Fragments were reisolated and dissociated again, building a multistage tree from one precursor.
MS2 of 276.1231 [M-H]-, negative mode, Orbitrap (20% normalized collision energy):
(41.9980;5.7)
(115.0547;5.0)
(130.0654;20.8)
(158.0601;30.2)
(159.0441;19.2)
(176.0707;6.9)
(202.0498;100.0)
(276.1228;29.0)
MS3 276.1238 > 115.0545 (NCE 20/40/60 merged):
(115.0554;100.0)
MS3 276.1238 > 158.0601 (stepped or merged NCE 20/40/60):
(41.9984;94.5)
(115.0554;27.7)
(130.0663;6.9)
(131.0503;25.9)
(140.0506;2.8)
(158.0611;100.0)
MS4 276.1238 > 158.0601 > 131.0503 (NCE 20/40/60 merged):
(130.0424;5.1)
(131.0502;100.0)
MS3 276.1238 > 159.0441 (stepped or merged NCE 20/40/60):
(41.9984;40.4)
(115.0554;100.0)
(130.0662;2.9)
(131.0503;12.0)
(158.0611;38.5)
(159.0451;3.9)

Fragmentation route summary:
C15H18NO4- -(C6H11NO4)-> C9H7-
C15H18NO4- -(C5H10O3)-> C10H8NO- -(CHN)-> C9H7O-
C15H18NO4- -(C5H11NO2)-> C10H7O2-
What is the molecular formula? C15H19NO4. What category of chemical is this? Organoheterocyclic compounds > Tetrahydroisoquinolines. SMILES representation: CC(C)(C)OC(=O)N1Cc2ccccc2CC1C(=O)O. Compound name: Boc-D-Tic-OH.
